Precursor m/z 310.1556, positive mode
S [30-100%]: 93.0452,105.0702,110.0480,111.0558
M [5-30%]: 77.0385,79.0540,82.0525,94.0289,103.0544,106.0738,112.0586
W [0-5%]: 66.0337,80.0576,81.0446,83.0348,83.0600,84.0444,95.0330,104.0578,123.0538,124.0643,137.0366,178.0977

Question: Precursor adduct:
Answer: [M+H]+
Question: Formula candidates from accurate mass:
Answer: C15H20FN3O3 (-1.8 ppm), C18H19N3O2 (+1.9 ppm), C10H24ClN7S (-6.2 ppm); 27 CHNOPSFCl formulas within 10 ppm
Question: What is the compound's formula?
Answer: C18H19N3O2
Question: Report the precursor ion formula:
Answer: C18H20N3O2+
Question: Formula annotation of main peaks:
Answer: 111.0558 C5H7N2O+; 110.0480 C5H6N2O+; 105.0702 C8H9+
Question: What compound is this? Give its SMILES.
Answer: Cc1ccc(CC(=O)Nc2ncccc2OCCCC#N)cc1
Question: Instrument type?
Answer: Bruker timsTOF Pro 2
Question: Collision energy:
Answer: 60 eV
Question: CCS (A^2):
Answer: 172.7
